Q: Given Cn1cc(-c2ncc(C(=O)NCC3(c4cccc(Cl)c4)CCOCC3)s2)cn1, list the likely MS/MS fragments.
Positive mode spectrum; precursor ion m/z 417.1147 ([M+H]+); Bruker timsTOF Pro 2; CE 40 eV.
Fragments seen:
>30% at m/z 192.023 [C8H6N3OS+], 166.044 [C7H8N3S+], 165.036, 417.115 [C20H22ClN4O2S+], 164.028 [C7H6N3S+].
5-30% at m/z 125.017 [C5H5N2S+], 167.042, 139.033, 179.053, 209.049 [C8H9N4OS+], 222.058.
<5% at m/z 98.006, 151.019, 138.025.
Ion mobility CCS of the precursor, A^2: 203.2
